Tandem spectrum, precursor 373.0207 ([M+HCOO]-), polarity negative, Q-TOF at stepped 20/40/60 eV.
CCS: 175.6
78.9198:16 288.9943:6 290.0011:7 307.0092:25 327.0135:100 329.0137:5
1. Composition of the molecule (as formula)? C13H14BrFN2O2
2. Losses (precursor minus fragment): CH2O2 (formic acid from the adduct) to 327.0135
3. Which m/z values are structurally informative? 78.9198 = bromide
4. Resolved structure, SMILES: CC1CN(C(=O)c2ccc(Br)cc2F)CC1C(N)=O
